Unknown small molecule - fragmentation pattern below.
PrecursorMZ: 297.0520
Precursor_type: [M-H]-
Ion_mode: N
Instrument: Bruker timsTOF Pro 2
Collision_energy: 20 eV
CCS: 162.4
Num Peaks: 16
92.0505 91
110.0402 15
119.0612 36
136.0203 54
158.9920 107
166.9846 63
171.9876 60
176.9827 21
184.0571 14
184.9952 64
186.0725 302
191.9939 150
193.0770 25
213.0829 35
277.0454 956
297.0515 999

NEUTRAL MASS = 298.0588
FRAGMENTS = 277.0454 C13H10FN2O2S-, 191.9939 C6H4F2NO2S-, 158.9920 C6H4FO2S-
NEUTRAL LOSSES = FH (hydrogen fluoride) to 277.0454
FORMULA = C13H12F2N2O2S
GROUPS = sulfonamide, benzene ring, pyridine, aryl fluoride
SMILES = O=S(=O)(NCCc1cccnc1)c1cccc(F)c1F
